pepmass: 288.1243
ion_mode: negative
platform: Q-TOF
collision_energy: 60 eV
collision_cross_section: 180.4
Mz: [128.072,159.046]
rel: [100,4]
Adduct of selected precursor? [M-H-H2O]-
Possible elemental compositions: C16H21NO5 (+0.5 ppm), C10H22N5O4P (+3.9 ppm), C14H26FNOS2 (-6.0 ppm); 25 CHNOPSFCl formulas within 10 ppm
Neutral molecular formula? C16H21NO5
Identify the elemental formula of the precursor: C16H18NO4-
Total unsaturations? 7
Structure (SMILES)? COc1ccccc1OCCC(=O)N1CCCC(C(=O)O)C1
